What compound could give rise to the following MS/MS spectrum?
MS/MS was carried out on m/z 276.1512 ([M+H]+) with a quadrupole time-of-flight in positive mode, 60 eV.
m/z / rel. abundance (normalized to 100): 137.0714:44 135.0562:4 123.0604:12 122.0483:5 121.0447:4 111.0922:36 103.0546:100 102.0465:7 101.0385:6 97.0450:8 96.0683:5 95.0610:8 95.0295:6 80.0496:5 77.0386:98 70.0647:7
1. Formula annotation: C15H18FN3O
2. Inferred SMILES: Cc1nn(C)c(C)c1C(=O)NC(C)c1cccc(F)c1
